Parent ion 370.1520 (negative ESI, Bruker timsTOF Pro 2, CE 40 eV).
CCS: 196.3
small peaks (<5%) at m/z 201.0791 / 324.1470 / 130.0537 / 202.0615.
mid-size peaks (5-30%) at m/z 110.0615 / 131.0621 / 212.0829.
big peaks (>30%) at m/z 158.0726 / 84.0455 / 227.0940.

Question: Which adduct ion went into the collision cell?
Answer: [M+HCOO]-
Question: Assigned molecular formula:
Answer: C17H19N5O2
Question: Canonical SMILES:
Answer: Cc1cc(-n2cncn2)ccc1C(=O)N1CC(NC(=O)C2CC2)C1
